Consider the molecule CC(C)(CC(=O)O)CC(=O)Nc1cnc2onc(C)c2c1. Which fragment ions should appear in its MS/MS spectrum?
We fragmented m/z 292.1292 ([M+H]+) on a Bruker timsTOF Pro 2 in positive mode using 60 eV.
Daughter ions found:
78.034 [12][C5H4N+] 79.030 [18] 80.013 [11] 81.045 [100] 83.049 [25][C5H7O+] 92.037 [15][C5H4N2+] 93.057 [13][C6H7N+] 94.054 [26] 95.060 [27] 107.024 [33]
107.061 [11][C6H7N2+] 107.075 [16] 109.041 [15] 120.058 [13][C6H6N3+] 121.037 [13] 148.052 [44][C7H6N3O+]
